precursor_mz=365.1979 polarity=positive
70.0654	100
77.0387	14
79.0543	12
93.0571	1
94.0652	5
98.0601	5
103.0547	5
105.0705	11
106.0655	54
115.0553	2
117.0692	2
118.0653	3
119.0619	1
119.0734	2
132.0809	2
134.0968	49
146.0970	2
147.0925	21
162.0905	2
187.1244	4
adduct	[M+H]+
formula	C21H24N4O2
fragments	147.0925 C9H11N2+; 134.0968 C9H12N+; 79.0543 C6H7+; 77.0387 C6H5+; 70.0654 C4H8N+
diagnostic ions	77.0387 = phenyl
smiles	CCc1ccc(-c2noc(CNC(C)(C)C(=O)Nc3ccccc3)n2)cc1
name	2-({[3-(4-ethylphenyl)-1,2,4-oxadiazol-5-yl]methyl}amino)-2-methyl-N-phenylpropanamide
instrument	Bruker timsTOF Pro 2
collision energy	60 eV
ccs	194.7
